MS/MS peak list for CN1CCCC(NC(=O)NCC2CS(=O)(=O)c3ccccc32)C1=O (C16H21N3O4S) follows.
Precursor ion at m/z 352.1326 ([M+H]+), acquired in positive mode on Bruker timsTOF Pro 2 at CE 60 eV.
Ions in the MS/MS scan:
BEGIN PEAKS
{84.0816, 1.000} C5H10N+
{129.1034, 0.252} C6H13N2O+
{111.0926, 0.218} C6H11N2+
{70.0661, 0.111} C4H8N+
{155.0817, 0.099} C7H11N2O2+
{115.0550, 0.075} C9H7+
{116.0627, 0.066} C9H8+
{127.0876, 0.050} C6H11N2O+
END PEAKS
Ion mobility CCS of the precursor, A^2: 176.3
